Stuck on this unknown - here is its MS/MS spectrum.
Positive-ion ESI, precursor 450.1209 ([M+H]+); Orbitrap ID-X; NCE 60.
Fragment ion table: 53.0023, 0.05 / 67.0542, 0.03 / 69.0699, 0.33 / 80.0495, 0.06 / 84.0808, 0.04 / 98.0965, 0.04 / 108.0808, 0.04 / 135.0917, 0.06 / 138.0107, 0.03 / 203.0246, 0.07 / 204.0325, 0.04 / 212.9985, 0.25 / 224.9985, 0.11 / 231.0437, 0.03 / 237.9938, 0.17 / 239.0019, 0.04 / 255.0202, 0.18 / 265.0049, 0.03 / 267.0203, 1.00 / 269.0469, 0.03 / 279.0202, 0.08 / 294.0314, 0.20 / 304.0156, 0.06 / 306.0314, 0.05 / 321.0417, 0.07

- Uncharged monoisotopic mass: 449.1134
- Determine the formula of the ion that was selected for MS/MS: C19H22Cl2N7O2+
- Top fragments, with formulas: 255.0202 C10H9Cl2N4+; 237.9938 C10H6Cl2N3+; 69.0699 C5H9+
- Deduce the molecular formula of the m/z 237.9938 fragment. C10H6Cl2N3+
- Predicted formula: C19H21Cl2N7O2
- Structure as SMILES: O=C(CCCCCn1cc(Nc2ncc(Cl)c(Nc3ccc(Cl)cc3)n2)cn1)NO
- Annotated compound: JAK/HDAC-IN-1
